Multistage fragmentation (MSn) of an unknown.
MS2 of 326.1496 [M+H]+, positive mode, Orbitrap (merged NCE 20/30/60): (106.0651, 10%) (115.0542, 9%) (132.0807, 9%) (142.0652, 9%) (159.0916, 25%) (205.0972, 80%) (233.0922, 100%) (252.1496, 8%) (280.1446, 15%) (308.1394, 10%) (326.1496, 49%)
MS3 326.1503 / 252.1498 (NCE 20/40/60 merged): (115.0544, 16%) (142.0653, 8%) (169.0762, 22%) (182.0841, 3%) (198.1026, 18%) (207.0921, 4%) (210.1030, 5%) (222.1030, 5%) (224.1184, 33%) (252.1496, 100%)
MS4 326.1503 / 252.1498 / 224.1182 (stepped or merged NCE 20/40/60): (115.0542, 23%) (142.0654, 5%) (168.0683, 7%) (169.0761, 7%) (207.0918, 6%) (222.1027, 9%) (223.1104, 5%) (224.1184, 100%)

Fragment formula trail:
C18H20N3O3+, minus C2H2O3 gives C16H18N3+, minus C2H4 gives C14H14N3+
Candidate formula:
C18H19N3O3
Q: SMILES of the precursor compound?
O=C(O)c1cccc(N2CCCC(C(=O)Nc3ccccc3)C2)n1
